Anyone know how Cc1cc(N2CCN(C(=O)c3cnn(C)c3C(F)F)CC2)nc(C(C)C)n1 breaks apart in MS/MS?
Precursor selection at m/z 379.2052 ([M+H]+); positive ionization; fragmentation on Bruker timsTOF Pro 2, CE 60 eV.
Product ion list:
  136.0957[3.0]
  139.0310[2.4]
  159.0371[100.0]
  162.1035[4.8]
  164.1191[3.3]
  178.1349[6.1]
  228.0954[18.2]
  363.1756[2.8]
CCS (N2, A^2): 186.0
